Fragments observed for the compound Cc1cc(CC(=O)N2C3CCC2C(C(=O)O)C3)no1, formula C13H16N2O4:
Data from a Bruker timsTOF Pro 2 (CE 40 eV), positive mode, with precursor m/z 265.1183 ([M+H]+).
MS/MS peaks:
strong (>30%): 80.0500 [C5H6N+] 96.0450 [C5H6NO+] 124.0400 [C6H6NO2+] 124.0764 [C7H10NO+] 142.0868 [C7H12NO2+]
medium (5-30%): 77.0386 [C6H5+] 79.0550 [C6H7+] 81.0703 [C6H9+] 96.0812 [C6H10N+] 107.0497 [C7H7O+] 150.0557 [C8H8NO2+]
weak (<5%): 106.0653 [C7H8N+]
Ion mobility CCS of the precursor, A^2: 155.1
